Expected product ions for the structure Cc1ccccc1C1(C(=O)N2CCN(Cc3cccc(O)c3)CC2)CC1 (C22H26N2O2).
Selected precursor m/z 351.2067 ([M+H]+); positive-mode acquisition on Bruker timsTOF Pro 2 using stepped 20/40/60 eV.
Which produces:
peakList = [
    (131.0862, 100, "C10H11+"),
    (351.2074, 56, "C22H27N2O2+"),
    (91.0547, 42, "C7H7+"),
    (116.0625, 11, "C9H8+"),
    (129.0704, 9, "C10H9+"),
    (159.0810, 8, "C11H11O+"),
    (115.0548, 5, "C9H7+"),
    (107.0498, 4, "C7H7O+")
]
CCS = 188.2
